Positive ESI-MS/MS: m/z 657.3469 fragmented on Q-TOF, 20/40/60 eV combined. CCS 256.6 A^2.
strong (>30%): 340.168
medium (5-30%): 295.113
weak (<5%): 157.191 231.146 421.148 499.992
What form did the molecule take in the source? [2M+Na]+
Molecule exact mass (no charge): 317.1773
From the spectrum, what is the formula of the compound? C14H27N3O3S
Suggested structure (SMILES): CN(C)S(=O)(=O)CC(=O)N1CCCN(C2CCCC2)CC1
